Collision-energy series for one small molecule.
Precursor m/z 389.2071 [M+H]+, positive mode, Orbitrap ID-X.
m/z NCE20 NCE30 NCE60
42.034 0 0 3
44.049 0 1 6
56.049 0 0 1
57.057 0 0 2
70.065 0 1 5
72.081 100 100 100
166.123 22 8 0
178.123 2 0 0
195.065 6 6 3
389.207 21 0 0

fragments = 166.123 C10H16NO+, 72.081 C4H10N+
formula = C21H28N2O5
class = Benzene and substituted derivatives / Benzoic acids and derivatives
smiles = CN(C)CCOc1ccc(CNC(=O)c2cc(OC)c(OC)c(OC)c2)cc1
name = trimethobenzamide
